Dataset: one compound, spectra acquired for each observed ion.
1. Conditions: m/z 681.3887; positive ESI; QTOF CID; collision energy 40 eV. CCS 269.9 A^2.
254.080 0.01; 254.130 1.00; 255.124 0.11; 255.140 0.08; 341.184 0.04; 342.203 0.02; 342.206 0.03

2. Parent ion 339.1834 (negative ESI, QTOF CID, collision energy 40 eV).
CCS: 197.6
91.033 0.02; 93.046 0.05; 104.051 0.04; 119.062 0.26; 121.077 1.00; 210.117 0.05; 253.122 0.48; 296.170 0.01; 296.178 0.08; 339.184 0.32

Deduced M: 340.1907 from 681.3887 as [2M+H]+; 340.1907 from 339.1834 as [M-H]-.
1. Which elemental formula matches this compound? C19H24N4O2
2. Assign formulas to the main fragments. from the [2M+H]+ precursor, 255.124 C14H15N4O+, 254.130 C15H16N3O+
3. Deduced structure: O=C(Nc1ccc(CN2CCOCC2)cc1)c1[nH]nc2c1CCCC2
